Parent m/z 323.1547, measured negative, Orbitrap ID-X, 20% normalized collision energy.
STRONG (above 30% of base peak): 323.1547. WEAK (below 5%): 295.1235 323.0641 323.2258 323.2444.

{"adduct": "[M-H]-", "formula": "C15H24N4O2S"}
